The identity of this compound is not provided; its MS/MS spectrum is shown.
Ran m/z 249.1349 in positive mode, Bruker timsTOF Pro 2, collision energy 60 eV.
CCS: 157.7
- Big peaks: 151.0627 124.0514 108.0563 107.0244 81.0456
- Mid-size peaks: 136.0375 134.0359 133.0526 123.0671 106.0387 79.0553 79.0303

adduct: [M+H]+
neutral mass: 248.1273
precursor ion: C12H17N4O2+
fragments: 151.0627 C6H7N4O+, 134.0359 C6H4N3O+, 133.0526 C6H5N4+, 123.0671 C5H7N4+, 79.0553 C6H7+
formula: C12H16N4O2
rdbe: 7
groups: alcohol; pyrazole; pyrimidine
smiles: Cn1ncc2c(=O)n(CC3(O)CCCC3)cnc21
name: 5-[(1-hydroxycyclopentyl)methyl]-1-methyl-1H,4H,5H-pyrazolo[3,4-d]pyrimidin-4-one
